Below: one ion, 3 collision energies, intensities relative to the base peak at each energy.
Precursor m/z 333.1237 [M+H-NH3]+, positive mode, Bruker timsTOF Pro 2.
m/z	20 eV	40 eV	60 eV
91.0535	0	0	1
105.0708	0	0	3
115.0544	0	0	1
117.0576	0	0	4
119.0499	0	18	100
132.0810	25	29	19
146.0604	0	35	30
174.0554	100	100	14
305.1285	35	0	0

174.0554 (C10H8NO2+) dominates at low energy and 119.0499 (C8H7O+) at high energy.
Formula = C20H19N3O3
Smiles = COc1ccc2cc(C(=O)N3CCc4ccccc4C3C(N)=O)[nH]c2c1
Name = 2-(6-methoxy-1H-indole-2-carbonyl)-1,2,3,4-tetrahydroisoquinoline-1-carboxamide
